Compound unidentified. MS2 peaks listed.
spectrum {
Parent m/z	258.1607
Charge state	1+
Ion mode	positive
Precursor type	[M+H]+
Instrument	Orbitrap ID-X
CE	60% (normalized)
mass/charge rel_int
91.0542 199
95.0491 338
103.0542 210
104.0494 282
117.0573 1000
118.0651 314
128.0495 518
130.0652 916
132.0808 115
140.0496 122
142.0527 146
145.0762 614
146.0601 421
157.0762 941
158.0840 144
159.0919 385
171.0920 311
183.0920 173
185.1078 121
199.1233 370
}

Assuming [M+H]+, what neutral mass results? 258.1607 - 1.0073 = 257.1534 Da.
Against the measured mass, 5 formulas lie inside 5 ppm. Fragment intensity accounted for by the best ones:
C12H20FN3O2 -2.1 ppm, 7%
C15H19N3O +2.4 ppm, 100%
C13H24NO2P -4.1 ppm, 7%
On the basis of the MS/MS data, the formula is C15H19N3O (+2.4 ppm; 8 rings and double bonds).
Consistent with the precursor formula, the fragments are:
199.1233 C13H15N2+, loss of C2H5NO
183.0920 C12H11N2+, loss of C3H9NO
171.0920 C11H11N2+, loss of C4H9NO
159.0919 C10H11N2+, loss of C5H9NO
157.0762 C10H9N2+, loss of C5H11NO
145.0762 C9H9N2+, loss of C6H11NO
142.0527 C9H6N2+, loss of C6H14NO
128.0495 C9H6N+, loss of C6H14N2O
104.0494 C7H6N+, loss of C8H14N2O
Annotation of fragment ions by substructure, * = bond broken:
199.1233 *Cc1cn(-c2ccccc2)nc1C(C)C
183.0920 *c1cn(-c2ccccc2)nc1C(C)C
159.0919 *Cc1cn(-c2ccccc2)nc1*
157.0762 *Cc1cn(-c2ccccc2)nc1*
Formula C15H19N3O - structure CC(=O)NCc1cn(-c2ccccc2)nc1C(C)C.
